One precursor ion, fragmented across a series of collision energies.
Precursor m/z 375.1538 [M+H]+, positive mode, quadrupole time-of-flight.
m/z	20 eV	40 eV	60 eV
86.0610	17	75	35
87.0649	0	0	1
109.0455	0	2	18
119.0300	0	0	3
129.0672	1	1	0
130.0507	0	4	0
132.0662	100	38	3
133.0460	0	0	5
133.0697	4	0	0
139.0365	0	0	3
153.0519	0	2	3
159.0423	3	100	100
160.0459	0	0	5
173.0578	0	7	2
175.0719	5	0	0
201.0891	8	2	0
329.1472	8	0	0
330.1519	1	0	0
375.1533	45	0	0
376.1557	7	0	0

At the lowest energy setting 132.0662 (C5H10NO3+) is the base peak; at the highest, 159.0423 (C8H6F3+) is.
{"formula": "C17H21F3N2O4", "smiles": "CC(C)C(NC(=O)N1CCOC(C(=O)O)C1)c1ccc(C(F)(F)F)cc1"}
